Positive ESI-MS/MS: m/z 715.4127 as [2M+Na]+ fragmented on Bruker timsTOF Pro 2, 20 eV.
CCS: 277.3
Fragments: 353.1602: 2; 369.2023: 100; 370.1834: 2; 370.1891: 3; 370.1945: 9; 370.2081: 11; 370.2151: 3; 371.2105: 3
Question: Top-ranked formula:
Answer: C17H26N6O2
